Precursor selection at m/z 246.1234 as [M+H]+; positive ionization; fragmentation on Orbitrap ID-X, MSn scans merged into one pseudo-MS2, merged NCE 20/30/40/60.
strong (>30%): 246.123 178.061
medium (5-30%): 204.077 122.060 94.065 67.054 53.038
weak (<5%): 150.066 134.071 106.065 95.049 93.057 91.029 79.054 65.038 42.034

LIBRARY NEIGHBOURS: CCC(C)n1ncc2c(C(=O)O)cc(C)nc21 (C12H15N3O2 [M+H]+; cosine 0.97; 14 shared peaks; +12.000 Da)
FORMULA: C13H15N3O2
FRAGMENTS: 204.077 C10H10N3O2+; 178.061 C8H8N3O2+; 67.054 C5H7+; 53.038 C4H5+
SMILES: C1CCCC1n1ncc2c(C(=O)O)cc(C)nc21
